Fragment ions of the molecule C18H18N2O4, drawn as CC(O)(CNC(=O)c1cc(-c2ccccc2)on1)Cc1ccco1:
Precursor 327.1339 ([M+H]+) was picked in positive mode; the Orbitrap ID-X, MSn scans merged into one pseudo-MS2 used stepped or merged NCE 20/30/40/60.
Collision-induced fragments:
51.0229 309 C4H3+
55.0177 92 C3H3O+
65.0385 146 C5H5+
77.0385 397 C6H5+
81.0332 246 C5H5O+
91.0541 335 C7H7+
93.0697 354 C7H9+
95.0490 248 C6H7O+
105.0332 83 C7H5O+
121.0645 999 C8H9O+
130.0649 99 C9H8N+
190.0499 94
